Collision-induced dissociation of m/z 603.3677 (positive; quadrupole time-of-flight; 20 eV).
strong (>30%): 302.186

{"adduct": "[2M+H]+", "formula": "C17H23N3O2", "fragments": "302.186 C17H24N3O2+"}
